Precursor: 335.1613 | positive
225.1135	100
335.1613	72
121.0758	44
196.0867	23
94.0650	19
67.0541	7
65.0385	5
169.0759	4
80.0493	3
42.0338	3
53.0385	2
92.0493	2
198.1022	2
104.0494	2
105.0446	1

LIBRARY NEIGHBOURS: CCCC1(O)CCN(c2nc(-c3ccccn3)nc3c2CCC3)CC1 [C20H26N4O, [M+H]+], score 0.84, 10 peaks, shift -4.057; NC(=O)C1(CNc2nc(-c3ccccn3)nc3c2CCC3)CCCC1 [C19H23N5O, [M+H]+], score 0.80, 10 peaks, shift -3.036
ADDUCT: [M+H]+
FORMULA: C18H18N6O
FRAGMENTS: 225.1135 C13H13N4+, 196.0867 C12H10N3+, 121.0758 C7H9N2+, 80.0493 C5H6N+
SMILES: c1cncc(-c2nc3c(c(NCc4nc(C5CC5)no4)n2)CCC3)c1
INSTRUMENT: Orbitrap ID-X
COLLISION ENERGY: merged NCE 20/45/60
